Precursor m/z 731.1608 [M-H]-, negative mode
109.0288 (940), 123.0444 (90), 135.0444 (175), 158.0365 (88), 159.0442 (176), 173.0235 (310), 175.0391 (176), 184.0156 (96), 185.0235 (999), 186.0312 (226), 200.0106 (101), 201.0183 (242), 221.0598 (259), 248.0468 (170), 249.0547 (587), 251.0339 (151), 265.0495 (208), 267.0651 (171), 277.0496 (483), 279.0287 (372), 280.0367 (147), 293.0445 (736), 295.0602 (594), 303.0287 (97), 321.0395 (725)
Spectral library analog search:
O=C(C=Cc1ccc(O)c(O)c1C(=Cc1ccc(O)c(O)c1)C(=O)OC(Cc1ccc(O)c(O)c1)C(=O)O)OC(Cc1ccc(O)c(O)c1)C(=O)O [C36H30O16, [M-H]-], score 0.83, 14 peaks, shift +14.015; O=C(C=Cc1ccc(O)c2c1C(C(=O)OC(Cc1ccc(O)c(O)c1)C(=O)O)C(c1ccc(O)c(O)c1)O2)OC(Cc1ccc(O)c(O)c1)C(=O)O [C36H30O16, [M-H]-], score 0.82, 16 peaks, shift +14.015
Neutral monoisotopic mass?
732.1690
Composition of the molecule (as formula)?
C37H32O16
What's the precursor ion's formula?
C37H31O16-
Major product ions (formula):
321.0395 C18H9O6-, 295.0602 C17H11O5-, 293.0445 C17H9O5-, 185.0235 C11H5O3-, 109.0288 C6H5O2-
Write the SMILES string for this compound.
C(=O)(O)C(Cc1ccc(O)c(O)c1)OC(=O)C1c2c(C=CC(=O)OC(Cc3ccc(O)c(O)c3)C(=O)OC)ccc(O)c2OC1c1ccc(O)c(O)c1
What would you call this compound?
9'-Methyl lithospermate B
MS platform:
Orbitrap ID-X
Energy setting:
NCE 60%
